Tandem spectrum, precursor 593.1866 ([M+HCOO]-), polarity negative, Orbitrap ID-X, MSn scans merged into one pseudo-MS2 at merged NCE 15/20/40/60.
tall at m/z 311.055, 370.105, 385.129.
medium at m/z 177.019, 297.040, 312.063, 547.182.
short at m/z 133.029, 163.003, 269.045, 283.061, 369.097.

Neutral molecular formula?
C27H32O12
Which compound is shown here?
Maohuoside A
2D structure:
COc1ccc(-c2oc3c(CCC(C)(C)O)c(OC4OC(CO)C(O)C(O)C4O)cc(O)c3c(=O)c2O)cc1
